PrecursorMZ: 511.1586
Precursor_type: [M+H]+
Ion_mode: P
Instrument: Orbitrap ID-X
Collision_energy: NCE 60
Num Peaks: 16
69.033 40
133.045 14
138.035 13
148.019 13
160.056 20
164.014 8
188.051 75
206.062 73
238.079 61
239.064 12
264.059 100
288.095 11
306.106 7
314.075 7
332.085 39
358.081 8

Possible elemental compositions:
C26H21F3N4O4 (-0.3 ppm), C17H27ClF4N4O7 (+1.7 ppm), C17H30ClF3N4O6S (-2.6 ppm), C21H31Cl2F2N4O2P (-3.2 ppm); 241 CHNOPSFCl formulas within 5 ppm
Suggest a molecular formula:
C26H21F3N4O4
What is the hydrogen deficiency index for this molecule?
17
Groups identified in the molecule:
amide, benzene ring, pyridine, aryl fluoride
Compound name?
Altiratinib
Structure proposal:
O=C(Nc1cc(Oc2cc(F)c(NC(=O)C3(C(=O)Nc4ccc(F)cc4)CC3)cc2F)ccn1)C1CC1
